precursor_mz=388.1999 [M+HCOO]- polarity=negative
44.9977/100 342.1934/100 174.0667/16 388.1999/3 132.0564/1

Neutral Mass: 343.2008
Formula: C18H25N5O2
Precursor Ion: C19H26N5O4-
Fragments: 342.1934 C18H24N5O2-; 174.0667 C9H8N3O-
Smiles: Cc1nc(-c2cccc(NC(=O)NCCC3CCN(C)CC3)c2)no1
Instrument: Orbitrap ID-X
Collision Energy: NCE 15
